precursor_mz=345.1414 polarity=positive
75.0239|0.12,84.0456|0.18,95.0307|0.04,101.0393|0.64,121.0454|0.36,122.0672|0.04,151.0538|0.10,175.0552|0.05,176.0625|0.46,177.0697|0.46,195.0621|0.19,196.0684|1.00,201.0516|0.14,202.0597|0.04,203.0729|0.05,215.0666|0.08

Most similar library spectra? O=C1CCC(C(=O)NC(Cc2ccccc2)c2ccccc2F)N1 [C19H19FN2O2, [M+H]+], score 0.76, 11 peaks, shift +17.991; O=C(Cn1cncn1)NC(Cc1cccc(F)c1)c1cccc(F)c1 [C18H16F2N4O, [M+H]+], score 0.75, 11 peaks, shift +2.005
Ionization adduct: [M+H]+
What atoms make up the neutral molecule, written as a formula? C19H18F2N2O2
Which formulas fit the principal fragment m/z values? 176.0625 C14H8+; 121.0454 C8H6F+; 84.0456 C4H6NO+
Translate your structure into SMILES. O=C1CCC(C(=O)NC(Cc2cccc(F)c2)c2cccc(F)c2)N1
Instrument: Bruker timsTOF Pro 2
Energy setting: 60 eV
Collision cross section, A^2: 181.9
